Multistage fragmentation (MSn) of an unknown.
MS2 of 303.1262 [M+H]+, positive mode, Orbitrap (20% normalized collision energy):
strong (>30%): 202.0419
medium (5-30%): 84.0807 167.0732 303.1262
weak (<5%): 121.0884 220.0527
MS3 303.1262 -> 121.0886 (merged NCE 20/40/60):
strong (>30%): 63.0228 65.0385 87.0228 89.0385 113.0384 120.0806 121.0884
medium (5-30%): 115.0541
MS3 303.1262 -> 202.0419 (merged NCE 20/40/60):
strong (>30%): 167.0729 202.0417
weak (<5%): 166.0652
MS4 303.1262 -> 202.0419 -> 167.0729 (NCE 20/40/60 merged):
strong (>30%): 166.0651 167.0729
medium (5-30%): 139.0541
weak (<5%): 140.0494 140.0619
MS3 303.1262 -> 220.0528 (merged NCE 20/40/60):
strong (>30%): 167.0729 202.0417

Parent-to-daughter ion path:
C17H20ClN2O+ -(C9H9ClNO)-> C8H11N+
C17H20ClN2O+ -(C5H11NO)-> C12H9ClN+ -(Cl)-> C12H9N+
C17H20ClN2O+ -(C5H9N)-> C12H11ClNO+
{"formula": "C17H19ClN2O", "smiles": "C1CC(OC(c2ccc(Cl)cc2)c2ccccn2)CCN1"}
